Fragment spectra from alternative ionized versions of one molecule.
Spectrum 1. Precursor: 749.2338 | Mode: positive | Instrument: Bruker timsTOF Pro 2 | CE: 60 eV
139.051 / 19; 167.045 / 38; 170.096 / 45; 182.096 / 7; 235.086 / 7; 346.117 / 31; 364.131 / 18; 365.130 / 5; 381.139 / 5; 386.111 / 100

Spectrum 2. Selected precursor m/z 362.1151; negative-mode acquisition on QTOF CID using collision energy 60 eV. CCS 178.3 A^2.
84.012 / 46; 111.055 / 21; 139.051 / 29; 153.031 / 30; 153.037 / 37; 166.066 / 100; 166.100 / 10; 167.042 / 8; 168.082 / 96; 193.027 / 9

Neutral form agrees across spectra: 363.1223 from 749.2338 as [2M+Na]+; 363.1224 from 362.1151 as [M-H]-.
FORMULA	C20H17N3O4
FRAGMENTS	from the [M-H]- precursor, 168.082 C12H10N-; 166.066 C12H8N-; 153.031 C6H5N2O3-; 139.051 C6H7N2O2-; 111.055 C5H7N2O-
SMILES	O=C(CN1C(=O)C(=O)N(C2CC2)C1=O)Nc1ccccc1-c1ccccc1
